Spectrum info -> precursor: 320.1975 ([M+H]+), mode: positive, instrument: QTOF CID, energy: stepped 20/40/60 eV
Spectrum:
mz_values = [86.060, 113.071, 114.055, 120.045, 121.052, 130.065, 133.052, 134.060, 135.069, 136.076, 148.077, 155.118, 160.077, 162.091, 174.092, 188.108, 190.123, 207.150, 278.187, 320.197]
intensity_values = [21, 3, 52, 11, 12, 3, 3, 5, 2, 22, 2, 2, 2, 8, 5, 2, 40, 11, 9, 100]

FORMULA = C17H25N3O3
SMILES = COc1ccccc1N1CCC(NC(=O)CN(C)C(C)=O)CC1
